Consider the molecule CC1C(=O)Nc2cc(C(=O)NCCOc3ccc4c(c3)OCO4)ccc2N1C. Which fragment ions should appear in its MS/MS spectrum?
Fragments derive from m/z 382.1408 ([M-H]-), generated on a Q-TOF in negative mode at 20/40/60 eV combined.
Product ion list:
MAJOR [>30%]: 382.141 [C20H20N3O5-]; 244.110 [C13H14N3O2-]. MODERATE [5-30%]: 352.131 [C19H18N3O4-]; 214.099 [C12H12N3O-]; 214.063 [C11H8N3O2-]; 184.052 [C10H6N3O-]; 137.024 [C7H5O3-]; 108.022. MINOR [<5%]: 352.093 [C18H14N3O5-]; 229.085; 226.098 [C13H12N3O-]; 224.083; 200.082 [C11H10N3O-]; 196.088; 124.016; 109.030 [C6H5O2-].
CCS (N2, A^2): 186.4
